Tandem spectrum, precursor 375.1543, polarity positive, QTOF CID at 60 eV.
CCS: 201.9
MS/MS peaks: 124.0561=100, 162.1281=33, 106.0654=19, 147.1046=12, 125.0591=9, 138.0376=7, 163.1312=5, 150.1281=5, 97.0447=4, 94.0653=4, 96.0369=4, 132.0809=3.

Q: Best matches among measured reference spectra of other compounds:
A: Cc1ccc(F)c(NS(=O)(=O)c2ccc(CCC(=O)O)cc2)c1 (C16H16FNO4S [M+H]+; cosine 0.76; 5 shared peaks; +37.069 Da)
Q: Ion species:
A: [M+H]+
Q: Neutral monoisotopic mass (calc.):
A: 374.1464
Q: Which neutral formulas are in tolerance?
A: C20H23FN2O2S (+1.6 ppm), C10H27N6O5PS (-8.3 ppm), C9H21ClF2N10O2 (-9.4 ppm); 106 CHNOPSFCl formulas within 10 ppm
Q: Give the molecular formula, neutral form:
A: C20H23FN2O2S
Q: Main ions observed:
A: 162.1281 C11H16N+, 124.0561 C7H7FN+, 106.0654 C7H8N+
Q: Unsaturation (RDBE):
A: 10
Q: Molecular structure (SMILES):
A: c1cc(F)ccc1NC(=O)CSCC(=O)Nc1ccc(C(C)(C)C)cc1
